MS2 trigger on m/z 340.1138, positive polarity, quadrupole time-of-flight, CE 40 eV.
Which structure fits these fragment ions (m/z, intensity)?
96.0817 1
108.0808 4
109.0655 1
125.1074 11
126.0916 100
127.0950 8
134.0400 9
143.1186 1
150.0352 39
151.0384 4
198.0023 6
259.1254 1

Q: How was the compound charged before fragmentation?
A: [M+H]+
Q: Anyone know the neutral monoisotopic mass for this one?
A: 339.1053
Q: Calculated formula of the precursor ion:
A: C15H19FN3O3S+
Q: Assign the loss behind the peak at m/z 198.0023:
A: C7H14N2O
Q: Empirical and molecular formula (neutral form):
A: C15H18FN3O3S
Q: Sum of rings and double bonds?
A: 8
Q: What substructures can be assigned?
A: amide, sulfonamide, benzene ring, indole, piperidine, aryl fluoride
Q: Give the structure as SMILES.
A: NC(=O)CC1CCCN(S(=O)(=O)c2c[nH]c3cccc(F)c23)C1
Q: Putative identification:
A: 2-{1-[(4-fluoro-1H-indol-3-yl)sulfonyl]piperidin-3-yl}acetamide
